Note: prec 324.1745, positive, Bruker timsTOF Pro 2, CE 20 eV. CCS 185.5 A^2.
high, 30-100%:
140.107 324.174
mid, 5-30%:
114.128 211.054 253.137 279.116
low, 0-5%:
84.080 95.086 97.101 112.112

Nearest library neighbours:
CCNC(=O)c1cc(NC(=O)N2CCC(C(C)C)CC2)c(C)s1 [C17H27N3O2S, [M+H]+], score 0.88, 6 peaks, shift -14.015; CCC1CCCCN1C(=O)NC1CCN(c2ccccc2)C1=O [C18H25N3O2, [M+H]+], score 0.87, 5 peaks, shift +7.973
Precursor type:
[M+H]+
Monoisotopic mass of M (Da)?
323.1667
What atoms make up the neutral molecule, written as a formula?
C16H25N3O2S
Product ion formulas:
253.137 C13H21N2OS+, 211.054 C9H11N2O2S+, 140.107 C8H14NO+
Top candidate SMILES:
CCNC(=O)c1cc(NC(=O)N2CCCCCCC2)c(C)s1
